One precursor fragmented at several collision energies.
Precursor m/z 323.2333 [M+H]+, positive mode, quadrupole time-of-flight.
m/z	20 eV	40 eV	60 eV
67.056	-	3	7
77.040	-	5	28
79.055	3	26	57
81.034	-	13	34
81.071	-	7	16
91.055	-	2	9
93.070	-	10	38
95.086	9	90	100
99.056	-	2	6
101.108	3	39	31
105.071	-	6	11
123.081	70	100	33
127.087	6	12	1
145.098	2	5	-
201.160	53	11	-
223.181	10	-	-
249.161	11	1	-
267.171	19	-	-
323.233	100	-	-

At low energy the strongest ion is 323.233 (C18H31N2O3+), but at high energy 95.086 (C7H11+) outgrows it.
1. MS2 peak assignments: 267.171 C14H23N2O3+; 249.161 C14H21N2O2+; 201.160 C10H21N2O2+; 127.087 C6H11N2O+; 123.081 C8H11O+; 105.071 C8H9+; 101.108 C5H13N2+; 95.086 C7H11+
2. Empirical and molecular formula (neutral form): C18H30N2O3
3. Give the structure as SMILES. CC(C)COC(=O)N1CCCN(C(=O)C2C3CCCCC32)CC1
